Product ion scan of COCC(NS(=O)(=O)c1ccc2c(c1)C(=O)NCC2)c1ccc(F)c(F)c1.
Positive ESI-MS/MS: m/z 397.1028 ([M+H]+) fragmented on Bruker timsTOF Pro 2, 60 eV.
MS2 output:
80.0498 [0.148]
103.0548 [0.089]
106.0291 [0.214]
122.0235 [1.000]
124.0393 [0.660]
127.0356 [0.432] C7H5F2+
166.0613 [0.142]
196.0979 [0.097]
250.1067 [0.238]
